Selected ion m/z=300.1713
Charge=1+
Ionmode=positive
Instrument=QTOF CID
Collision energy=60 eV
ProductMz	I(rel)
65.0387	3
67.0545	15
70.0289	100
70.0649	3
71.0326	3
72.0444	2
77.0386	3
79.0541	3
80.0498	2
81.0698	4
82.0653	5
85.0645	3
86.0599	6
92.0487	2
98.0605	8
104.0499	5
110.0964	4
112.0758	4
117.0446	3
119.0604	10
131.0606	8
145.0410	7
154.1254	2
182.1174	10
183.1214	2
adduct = [M+H]+
neutral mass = 299.1634
precursor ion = C17H22N3O2+
fragments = 182.1174 C10H16NO2+; 131.0606 C8H7N2+; 119.0604 C7H7N2+; 104.0499 C7H6N+; 98.0605 C5H8NO+; 86.0599 C4H8NO+; 70.0289 C3H4NO+; 67.0545 C5H7+
formula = C17H21N3O2
rdbe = 9
groups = amide; benzene ring; morpholine; imidazole
smiles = O=C(CCn1cnc2ccccc21)N1CCOC(C2CC2)C1
